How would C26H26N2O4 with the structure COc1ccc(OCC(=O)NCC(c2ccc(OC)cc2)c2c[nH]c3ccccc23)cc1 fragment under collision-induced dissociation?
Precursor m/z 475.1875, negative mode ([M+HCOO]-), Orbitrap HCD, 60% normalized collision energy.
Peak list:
221.083 | 2; 220.075 | 90 C15H10NO-; 180.065 | 9 C9H10NO3-; 165.042 | 72; 134.024 | 17 C7H4NO2-; 123.044 | 14 C7H7O2-;
122.060 | 23 C7H8NO-; 116.050 | 3 C8H6N-; 108.021 | 49 C6H4O2-; 107.037 | 100; 58.029 | 3 C2H4NO-; 44.998 | 26;
41.998 | 2 CNO-
